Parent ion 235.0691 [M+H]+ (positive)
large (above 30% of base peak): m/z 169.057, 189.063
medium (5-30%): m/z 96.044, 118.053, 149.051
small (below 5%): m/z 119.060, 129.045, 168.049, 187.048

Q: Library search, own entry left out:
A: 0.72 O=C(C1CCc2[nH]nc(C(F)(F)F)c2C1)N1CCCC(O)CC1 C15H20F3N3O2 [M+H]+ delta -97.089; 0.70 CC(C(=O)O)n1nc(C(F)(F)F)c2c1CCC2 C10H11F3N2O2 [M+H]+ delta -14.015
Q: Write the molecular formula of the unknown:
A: C9H9F3N2O2
Q: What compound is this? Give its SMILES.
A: O=C(O)C1CCCn2cc(C(F)(F)F)nc21
Q: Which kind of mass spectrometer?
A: Orbitrap ID-X
Q: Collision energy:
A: NCE 60
